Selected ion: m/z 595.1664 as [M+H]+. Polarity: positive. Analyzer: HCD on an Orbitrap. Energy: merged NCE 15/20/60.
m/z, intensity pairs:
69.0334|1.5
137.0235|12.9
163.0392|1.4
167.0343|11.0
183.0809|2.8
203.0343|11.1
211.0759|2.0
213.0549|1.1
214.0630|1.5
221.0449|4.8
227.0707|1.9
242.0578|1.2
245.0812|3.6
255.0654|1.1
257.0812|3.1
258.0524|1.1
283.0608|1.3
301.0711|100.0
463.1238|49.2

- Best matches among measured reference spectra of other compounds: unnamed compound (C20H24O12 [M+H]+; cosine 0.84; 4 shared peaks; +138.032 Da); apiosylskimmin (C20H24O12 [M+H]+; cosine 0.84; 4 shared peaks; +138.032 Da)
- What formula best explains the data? C27H30O15
- Class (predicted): Coumarins and derivatives / Coumarin glycosides
- Which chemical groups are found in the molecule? phenol, alcohol, methoxy, glycoside, benzene ring
- Structure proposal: COc1cc(OC2OC(COC3OCC(O)(CO)C3O)C(O)C(O)C2O)c2c(-c3ccc(O)c(O)c3)cc(=O)oc2c1
- Occurs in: Hintonia standleyana, Hintonia latiflora
